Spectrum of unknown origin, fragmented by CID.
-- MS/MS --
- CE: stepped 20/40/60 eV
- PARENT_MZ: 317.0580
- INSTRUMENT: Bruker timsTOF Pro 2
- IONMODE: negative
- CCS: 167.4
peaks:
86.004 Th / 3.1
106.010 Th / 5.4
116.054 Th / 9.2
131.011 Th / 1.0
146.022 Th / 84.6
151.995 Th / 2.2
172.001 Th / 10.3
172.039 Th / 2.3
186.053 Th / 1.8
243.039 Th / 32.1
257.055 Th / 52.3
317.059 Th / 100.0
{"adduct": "[M-H]-", "precursor_ion": "C13H12F3N2O2S-", "formula": "C13H13F3N2O2S", "groups": "amide, thioether, benzene ring, aryl fluoride", "smiles": "CC1CN(C(=O)C(=O)Nc2cc(F)c(F)c(F)c2)CCS1", "name": "2-(2-methylthiomorpholin-4-yl)-2-oxo-N-(3,4,5-trifluorophenyl)acetamide"}
